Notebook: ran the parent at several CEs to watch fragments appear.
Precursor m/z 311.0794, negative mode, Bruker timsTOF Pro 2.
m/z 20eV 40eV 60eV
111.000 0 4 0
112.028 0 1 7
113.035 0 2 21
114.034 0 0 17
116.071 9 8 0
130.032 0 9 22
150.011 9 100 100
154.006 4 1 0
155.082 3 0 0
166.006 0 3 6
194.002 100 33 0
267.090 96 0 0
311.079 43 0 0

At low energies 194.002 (C9H5ClNO2-) dominates the spectrum; 150.011 (C8H5ClN-) does so at high energies.
{"adduct": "[M-H]-", "fragments": "267.090 C13H16ClN2O2-, 194.002 C9H5ClNO2-, 150.011 C8H5ClN-, 130.032 C8H4NO-, 114.034 C8H4N-, 113.035 C4H5N2O2-", "formula": "C14H17ClN2O4", "name": "2-{2-[(3-chlorophenyl)formamido]-N-(propan-2-yl)acetamido}acetic acid", "smiles": "c1ccc(Cl)cc1C(=O)NCC(=O)N(CC(=O)O)C(C)C"}
